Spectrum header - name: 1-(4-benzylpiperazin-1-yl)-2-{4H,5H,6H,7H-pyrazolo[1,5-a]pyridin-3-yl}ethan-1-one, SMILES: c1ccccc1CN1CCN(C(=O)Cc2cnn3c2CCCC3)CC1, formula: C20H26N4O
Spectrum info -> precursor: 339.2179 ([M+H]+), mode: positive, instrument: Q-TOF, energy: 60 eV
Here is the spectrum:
80.050:2[C5H6N+] 91.055:87[C7H7+] 107.061:50[C6H7N2+] 108.082:3[C7H10N+] 109.089:3 133.077:2[C8H9N2+] 135.092:100[C8H11N2+] 163.088:4[C9H11N2O+] 183.093:5[C12H11N2+] 225.139:3
